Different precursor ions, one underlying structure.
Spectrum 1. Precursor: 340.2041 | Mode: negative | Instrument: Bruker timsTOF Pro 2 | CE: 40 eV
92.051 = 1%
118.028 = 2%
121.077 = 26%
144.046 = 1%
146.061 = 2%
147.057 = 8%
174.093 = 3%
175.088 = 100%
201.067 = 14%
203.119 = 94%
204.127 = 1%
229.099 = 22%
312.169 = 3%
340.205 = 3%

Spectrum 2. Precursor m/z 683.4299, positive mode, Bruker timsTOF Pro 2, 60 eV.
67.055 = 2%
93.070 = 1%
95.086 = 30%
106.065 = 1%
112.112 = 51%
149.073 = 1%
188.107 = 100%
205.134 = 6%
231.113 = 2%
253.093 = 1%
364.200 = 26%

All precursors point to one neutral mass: 341.2114 from 340.2041 as [M-H]-, 341.2113 from 683.4299 as [2M+H]+.
FORMULA: C20H27N3O2
FRAGMENTS: from the [M-H]- precursor, 229.099 C13H13N2O2-; 203.119 C12H15N2O-; 201.067 C11H9N2O2-; 175.088 C10H11N2O-; 121.077 C7H9N2-
SMILES: O=C(NCc1cccc(NC(=O)C2CCC2)c1)NCC1CC=CCC1
